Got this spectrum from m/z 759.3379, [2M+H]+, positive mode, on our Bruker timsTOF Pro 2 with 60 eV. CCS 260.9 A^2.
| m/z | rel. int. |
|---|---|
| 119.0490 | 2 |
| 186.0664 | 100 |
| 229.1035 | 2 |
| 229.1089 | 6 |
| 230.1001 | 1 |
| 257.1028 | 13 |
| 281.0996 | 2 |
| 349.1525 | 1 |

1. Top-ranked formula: C20H21N5O3
2. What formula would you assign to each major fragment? 257.1028 C13H13N4O2+, 229.1089 C12H13N4O+, 186.0664 C10H8N3O+
3. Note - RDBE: 13
4. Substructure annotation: amide, methoxy, benzene ring
5. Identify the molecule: N-(3-methoxyphenyl)-2-(N-methyl-1-{4-[(1H-1,2,4-triazol-1-yl)methyl]phenyl}formamido)acetamide
6. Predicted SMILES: COc1cccc(NC(=O)CN(C)C(=O)c2ccc(Cn3cncn3)cc2)c1
